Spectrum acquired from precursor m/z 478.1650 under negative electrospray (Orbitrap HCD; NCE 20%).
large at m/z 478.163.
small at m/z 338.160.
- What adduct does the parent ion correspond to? [M-H]-
- Provide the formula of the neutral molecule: C25H26ClN5O3
- Resolved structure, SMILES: Cc1cc(N2CCOCC2)cc2[nH]c(-c3c(NCC(O)c4cccc(Cl)c4)cc[nH]c3=O)nc12
